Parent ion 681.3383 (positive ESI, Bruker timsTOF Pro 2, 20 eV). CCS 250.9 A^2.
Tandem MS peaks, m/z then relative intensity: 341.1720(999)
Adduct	[2M+H]+
Formula	C17H20N6O2
Fragments	341.1720 C17H21N6O2+
Smiles	CNC(=O)c1ccc(C(=O)N2CCC(Nc3cccnn3)CC2)cn1
